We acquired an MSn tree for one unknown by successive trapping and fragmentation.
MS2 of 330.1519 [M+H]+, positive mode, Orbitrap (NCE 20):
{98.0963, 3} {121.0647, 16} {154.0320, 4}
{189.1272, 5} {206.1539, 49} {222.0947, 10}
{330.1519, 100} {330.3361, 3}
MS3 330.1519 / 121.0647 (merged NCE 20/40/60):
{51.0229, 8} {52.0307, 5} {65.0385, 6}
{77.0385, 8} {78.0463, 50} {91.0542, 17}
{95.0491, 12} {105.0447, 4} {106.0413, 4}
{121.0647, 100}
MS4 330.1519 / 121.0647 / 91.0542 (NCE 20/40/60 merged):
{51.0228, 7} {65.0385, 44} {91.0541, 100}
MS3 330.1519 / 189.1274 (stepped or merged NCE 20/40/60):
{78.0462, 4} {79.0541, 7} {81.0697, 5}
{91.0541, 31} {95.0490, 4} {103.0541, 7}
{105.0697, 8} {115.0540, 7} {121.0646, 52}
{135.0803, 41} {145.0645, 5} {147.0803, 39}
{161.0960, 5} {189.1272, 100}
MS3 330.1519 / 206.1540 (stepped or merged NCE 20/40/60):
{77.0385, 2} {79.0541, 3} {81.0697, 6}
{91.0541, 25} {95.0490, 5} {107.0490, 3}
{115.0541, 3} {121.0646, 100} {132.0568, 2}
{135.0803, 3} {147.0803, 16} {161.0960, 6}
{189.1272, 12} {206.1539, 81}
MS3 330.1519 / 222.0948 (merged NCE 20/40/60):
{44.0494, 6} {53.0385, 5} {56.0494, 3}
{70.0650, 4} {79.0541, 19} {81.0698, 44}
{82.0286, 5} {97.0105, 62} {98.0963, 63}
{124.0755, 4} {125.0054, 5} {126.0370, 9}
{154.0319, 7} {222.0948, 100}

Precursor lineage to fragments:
C19H24NO2S+, minus C11H15NOS gives C8H9O+, minus CH2O gives C7H7+
C19H24NO2S+, minus C6H7NOS gives C13H17O+
C19H24NO2S+, minus C6H4OS gives C13H20NO+
C19H24NO2S+, minus C7H8O gives C12H16NOS+
Neutral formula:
C19H23NO2S
Compound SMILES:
COc1ccc(C2CCCCN(C(=O)Cc3ccsc3)C2)cc1
